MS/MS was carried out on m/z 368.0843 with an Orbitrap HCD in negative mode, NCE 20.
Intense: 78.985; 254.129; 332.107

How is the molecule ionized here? [M+Cl]-
Which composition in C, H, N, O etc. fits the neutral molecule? C16H19N3O3S
Which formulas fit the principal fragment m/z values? 332.107 C16H18N3O3S-; 254.129 C15H16N3O-; 78.985 CH3O2S-
Identify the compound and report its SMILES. Cc1ccc(N(CC(=O)NCc2ccncc2)S(C)(=O)=O)cc1
